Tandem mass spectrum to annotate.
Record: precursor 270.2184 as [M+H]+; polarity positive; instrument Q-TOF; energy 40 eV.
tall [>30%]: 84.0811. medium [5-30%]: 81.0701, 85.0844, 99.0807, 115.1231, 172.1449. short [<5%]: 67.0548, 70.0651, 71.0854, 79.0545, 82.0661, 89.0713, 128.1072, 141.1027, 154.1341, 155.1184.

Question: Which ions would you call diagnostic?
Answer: 84.0811 = tetrahydropyridinium (piperidine type)
Question: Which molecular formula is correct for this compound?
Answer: C14H27N3O2
Question: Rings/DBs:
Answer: 3
Question: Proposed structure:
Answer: CNC1CCN(C(=O)CNC(=O)CCC(C)C)CC1
Question: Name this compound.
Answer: 4-methyl-N-{2-[4-(methylamino)piperidin-1-yl]-2-oxoethyl}pentanamide
